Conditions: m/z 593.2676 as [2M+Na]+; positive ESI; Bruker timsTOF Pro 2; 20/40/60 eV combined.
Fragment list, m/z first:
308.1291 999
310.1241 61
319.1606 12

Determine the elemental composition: C14H23NO3S
Peak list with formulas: 308.1291 C14H23NNaO3S+
